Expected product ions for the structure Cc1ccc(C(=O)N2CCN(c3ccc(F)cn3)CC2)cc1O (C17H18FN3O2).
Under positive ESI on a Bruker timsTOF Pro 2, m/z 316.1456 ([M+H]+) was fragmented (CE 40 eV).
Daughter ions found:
m [5–30 %]: m/z 107.050, 77.040, 79.055
s [> 30 %]: m/z 135.045 [C8H7O2+]
